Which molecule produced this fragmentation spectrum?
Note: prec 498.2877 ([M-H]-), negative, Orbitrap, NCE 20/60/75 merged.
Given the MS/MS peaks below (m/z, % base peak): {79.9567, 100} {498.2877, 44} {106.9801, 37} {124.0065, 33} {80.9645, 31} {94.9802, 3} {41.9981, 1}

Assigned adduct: [M-H]-. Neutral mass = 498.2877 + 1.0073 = 499.2950 Da.
Of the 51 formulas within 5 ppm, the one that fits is C26H45NO6S (-3.6 ppm, RDBE 5).
Consistent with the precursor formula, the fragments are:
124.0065 C2H6NO3S-, loss of C24H38O3; taurine
106.9801 C2H3O3S-, loss of C24H41NO3
80.9645 HO3S-, loss of C26H43NO3
79.9567 O3S-, loss of C26H44NO3; SO3 radical anion
Suggested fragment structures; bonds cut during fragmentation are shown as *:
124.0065 *NCCS(=O)(=O)O
106.9801 *CCS(=O)(=O)O
80.9645 *S(=O)(=O)O
79.9567 *S(=O)(=O)O
What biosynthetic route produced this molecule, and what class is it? Terpenoids > Steroids > Cholane steroids
Which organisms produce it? Homo sapiens
Formula C26H45NO6S - structure CC(CCC(=O)NCCS(=O)(=O)O)C1CCC2C3C(O)CC4CC(O)CCC4(C)C3CCC12C.
